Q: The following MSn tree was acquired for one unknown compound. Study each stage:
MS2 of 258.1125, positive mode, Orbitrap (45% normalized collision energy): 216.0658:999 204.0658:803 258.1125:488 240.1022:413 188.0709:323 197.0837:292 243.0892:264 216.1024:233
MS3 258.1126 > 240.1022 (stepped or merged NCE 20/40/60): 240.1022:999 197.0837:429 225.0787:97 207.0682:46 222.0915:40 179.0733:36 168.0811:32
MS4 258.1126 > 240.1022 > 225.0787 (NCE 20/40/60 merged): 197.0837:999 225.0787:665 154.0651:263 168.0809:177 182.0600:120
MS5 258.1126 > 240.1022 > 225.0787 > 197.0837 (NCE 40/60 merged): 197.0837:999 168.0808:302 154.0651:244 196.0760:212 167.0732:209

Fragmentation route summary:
C15H16NO3+ -(H2O)-> C15H14NO2+ -(CH3)-> C14H11NO2+ -(CO)-> C13H11NO+
Q: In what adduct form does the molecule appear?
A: [M+H]+
Q: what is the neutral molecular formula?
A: C15H15NO3
Q: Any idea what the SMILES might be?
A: COc1ccc2[nH]c(=O)c3c(c2c1)OC(C)(C)C=C3
Q: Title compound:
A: Haplamine
